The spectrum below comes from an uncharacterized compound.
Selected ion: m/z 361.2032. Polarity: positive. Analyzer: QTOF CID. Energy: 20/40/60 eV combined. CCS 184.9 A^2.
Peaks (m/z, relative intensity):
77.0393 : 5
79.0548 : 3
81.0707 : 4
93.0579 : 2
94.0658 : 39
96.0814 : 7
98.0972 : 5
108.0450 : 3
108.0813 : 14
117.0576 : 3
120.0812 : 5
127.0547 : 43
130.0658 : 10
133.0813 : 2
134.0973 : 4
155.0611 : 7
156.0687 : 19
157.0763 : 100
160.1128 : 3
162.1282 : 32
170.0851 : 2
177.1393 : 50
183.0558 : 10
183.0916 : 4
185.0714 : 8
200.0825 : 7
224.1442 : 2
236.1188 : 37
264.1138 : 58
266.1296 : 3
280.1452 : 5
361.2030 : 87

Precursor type [M+H]+; M(neutral) = 361.2032 - 1.0073 = 360.1959 Da.
With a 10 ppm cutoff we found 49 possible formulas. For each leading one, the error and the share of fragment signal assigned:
C19H25FN4O2 -0.6 ppm, 76%
C22H24N4O +2.5 ppm, 97%
C12H22F2N10O +3.6 ppm, 84%
C15H21FN10 +6.8 ppm, 78%
C19H28N4OS -6.8 ppm, 76%
C22H24N4O (+2.5 ppm, RDBE 13) gives the best fit to the product ions.
Here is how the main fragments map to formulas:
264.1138 C16H14N3O+, loss of C6H11N
236.1188 C15H14N3+, loss of C7H11NO
183.0558 C11H7N2O+, loss of C11H18N2
177.1393 C11H17N2+, loss of C11H8N2O
162.1282 C11H16N+, loss of C11H9N3O
157.0763 C10H9N2+, loss of C12H16N2O
156.0687 C10H8N2+, loss of C12H17N2O
108.0813 C7H10N+, loss of C15H15N3O
94.0658 C6H8N+, loss of C16H17N3O
Cleavage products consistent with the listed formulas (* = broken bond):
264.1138 *CCCCCN(*)C(=O)c1cnnc(-c2ccccc2)c1
183.0558 *C(=O)c1cnnc(-c2ccccc2)c1
177.1393 *N1CCCCCC1c1cccn1C
162.1282 *CCCCCC(*)c1cccn1C
Output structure N1(C(=O)c2cnnc(-c3ccccc3)c2)CCCCCC1c1cccn1C, formula C22H24N4O.
